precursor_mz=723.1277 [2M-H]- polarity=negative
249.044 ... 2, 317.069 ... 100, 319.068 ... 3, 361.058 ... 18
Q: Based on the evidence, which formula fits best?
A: C17H15ClN2O5
Q: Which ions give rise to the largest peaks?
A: 317.069 C16H14ClN2O3-
Q: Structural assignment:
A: O=C(O)c1ccc(C(=O)NC2CCCN(c3ccccc3Cl)C2=O)o1
Q: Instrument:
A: Bruker timsTOF Pro 2
Q: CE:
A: 40 eV
Q: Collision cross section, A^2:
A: 258.3
